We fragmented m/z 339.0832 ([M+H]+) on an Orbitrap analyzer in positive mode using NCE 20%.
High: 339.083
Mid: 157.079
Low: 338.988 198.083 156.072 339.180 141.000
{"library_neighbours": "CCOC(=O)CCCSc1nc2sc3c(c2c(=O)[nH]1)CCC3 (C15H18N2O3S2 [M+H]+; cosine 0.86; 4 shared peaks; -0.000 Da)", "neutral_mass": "338.0759", "candidate_formulas": "C15H18N2O3S2 (+0.1 ppm), C12H14ClF3N4O2 (+0.5 ppm), C11H15FN2O9 (-0.7 ppm), C23H14OS (-1.8 ppm), C8H7F5N10 (-4.8 ppm); 54 CHNOPSFCl formulas within 5 ppm", "formula": "C15H18N2O3S2", "groups": "amide, sulfone, benzene ring, thiazole", "smiles": "CC(C)(C)c1csc(NC(=O)CS(=O)(=O)c2ccccc2)n1"}
